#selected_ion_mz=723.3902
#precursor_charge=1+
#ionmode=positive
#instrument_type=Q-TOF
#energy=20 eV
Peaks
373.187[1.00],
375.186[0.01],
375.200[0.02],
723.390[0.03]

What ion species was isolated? [2M+Na]+
Formula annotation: C22H26N2O2
From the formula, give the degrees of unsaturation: 11
